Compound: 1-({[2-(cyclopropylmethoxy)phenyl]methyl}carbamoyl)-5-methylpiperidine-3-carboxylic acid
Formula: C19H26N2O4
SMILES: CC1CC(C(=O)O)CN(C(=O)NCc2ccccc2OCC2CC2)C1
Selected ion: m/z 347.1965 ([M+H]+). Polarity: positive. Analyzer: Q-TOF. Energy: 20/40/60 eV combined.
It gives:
161.097/100%  98.097/56%  119.050/40%  107.050/39%  133.066/38%  91.055/35%  187.109/35%  347.197/31%  144.103/29%  293.150/28%  142.087/27%  170.082/23%
Ion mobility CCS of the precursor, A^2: 181.4
